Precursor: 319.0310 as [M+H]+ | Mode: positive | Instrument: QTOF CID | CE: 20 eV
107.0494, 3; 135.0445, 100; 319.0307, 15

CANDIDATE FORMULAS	C15H11ClN2O2S (+2.3 ppm), C13H10N4O2S2 (-2.5 ppm), C11H11ClN2O7 (-5.5 ppm), C9H16Cl2N2O4S (+9.2 ppm); 95 CHNOPSFCl formulas within 10 ppm
FORMULA	C15H11ClN2O2S
FRAGMENTS	135.0445 C8H7O2+, 107.0494 C7H7O+
RDBE	11
SMILES	COc1cccc(C(=O)Nc2nc3ccc(Cl)cc3s2)c1
